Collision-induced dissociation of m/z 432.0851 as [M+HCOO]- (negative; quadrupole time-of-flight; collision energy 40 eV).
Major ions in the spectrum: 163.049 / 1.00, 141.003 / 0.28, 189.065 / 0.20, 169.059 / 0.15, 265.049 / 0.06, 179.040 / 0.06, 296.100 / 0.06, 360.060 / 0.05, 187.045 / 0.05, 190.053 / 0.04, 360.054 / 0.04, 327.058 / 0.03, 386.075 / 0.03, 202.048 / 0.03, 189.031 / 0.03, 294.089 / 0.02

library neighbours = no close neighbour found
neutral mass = 387.0864
formula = C16H16F3N3O3S
fragments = 163.049 C6H6F3N2-
rdbe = 9
name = 4-[1-ethyl-5-(trifluoromethyl)-1H-pyrazole-4-carbonyl]-2,3,4,5-tetrahydro-1lambda6,4-benzothiazepine-1,1-dione
smiles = CCn1ncc(C(=O)N2CCS(=O)(=O)c3ccccc3C2)c1C(F)(F)F
